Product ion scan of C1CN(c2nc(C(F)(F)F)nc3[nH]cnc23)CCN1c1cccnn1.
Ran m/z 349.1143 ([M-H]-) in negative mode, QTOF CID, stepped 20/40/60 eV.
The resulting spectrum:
94.0415 ... 9
117.0209 ... 12
132.0316 ... 2
186.0161 ... 6
200.0311 ... 3
201.0263 ... 5
201.0392 ... 3
202.0342 ... 5
212.0193 ... 8
213.0399 ... 3
214.0340 ... 2
226.0343 ... 7
228.0501 ... 36
242.0657 ... 5
254.0659 ... 16
349.1148 ... 100
